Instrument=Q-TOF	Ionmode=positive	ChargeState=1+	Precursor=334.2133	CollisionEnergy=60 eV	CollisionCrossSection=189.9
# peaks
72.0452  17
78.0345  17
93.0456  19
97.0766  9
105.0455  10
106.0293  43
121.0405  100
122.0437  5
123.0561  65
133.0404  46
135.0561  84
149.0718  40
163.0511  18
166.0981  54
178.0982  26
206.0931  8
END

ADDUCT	[M+H]+
FORMULA	C18H27N3O3
PRECURSOR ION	C18H28N3O3+
FRAGMENTS	166.0981 C8H12N3O+, 135.0561 C7H7N2O+, 133.0404 C7H5N2O+, 123.0561 C6H7N2O+, 121.0405 C6H5N2O+
RDBE	7
SMILES	c1(C(=O)N(C)C)ccc(NC(=O)COC2CCCCC2CC)nc1
NAME	6-{2-[(2-ethylcyclohexyl)oxy]acetamido}-N,N-dimethylpyridine-3-carboxamide
